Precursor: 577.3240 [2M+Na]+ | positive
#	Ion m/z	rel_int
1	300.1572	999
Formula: C16H23NO3
Fragments: 300.1572 C16H23NNaO3+
Instrument: Bruker timsTOF Pro 2
Collision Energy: 40 eV
Ccs: 233.1
